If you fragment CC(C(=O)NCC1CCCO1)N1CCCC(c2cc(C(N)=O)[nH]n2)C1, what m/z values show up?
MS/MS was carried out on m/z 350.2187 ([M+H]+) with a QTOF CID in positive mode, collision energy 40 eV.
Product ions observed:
290.185 ... 2% C16H24N3O2+ / 222.136 ... 10% C10H16N5O+ / 221.140 ... 39% C11H17N4O+ / 204.114 ... 100% C11H14N3O+
